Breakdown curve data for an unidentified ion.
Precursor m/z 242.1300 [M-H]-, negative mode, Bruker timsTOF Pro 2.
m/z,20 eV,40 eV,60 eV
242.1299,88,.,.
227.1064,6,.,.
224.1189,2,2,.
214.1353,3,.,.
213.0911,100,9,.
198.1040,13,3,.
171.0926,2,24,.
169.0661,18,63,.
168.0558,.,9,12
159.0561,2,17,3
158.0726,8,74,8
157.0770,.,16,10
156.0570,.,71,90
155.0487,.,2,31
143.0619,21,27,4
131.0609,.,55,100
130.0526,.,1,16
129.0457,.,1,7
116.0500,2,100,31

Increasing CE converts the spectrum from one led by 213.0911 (C12H11N3O-) to one led by 131.0609 (C8H7N2-).
Annotate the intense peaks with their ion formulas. 213.0911 C12H11N3O-, 198.1040 C12H12N3-, 168.0558 C10H6N3-, 158.0726 C9H8N3-, 156.0570 C9H6N3-, 143.0619 C9H7N2-, 131.0609 C8H7N2-, 130.0526 C8H6N2-. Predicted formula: C14H17N3O. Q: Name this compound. 1-{1-[(6-methylquinazolin-4-yl)amino]cyclopropyl}ethan-1-ol. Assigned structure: Cc1ccc2ncnc(NC3(C(C)O)CC3)c2c1.
